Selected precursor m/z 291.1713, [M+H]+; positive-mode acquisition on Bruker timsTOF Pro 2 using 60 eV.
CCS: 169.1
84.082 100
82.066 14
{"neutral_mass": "290.1630", "candidate_formulas": "C14H27O4P (-2.3 ppm), C15H27ClO3 (-2.9 ppm), C16H22N2O3 (+3.4 ppm), C14H24F2N2S (+4.1 ppm), C13H26N2O3S (-8.2 ppm); 16 CHNOPSFCl formulas within 10 ppm", "formula": "C16H22N2O3", "fragments": "84.082 C5H10N+, 82.066 C5H8N+", "smiles": "COC(=O)C(Cc1ccccc1)NC(=O)C1CCCN1C"}
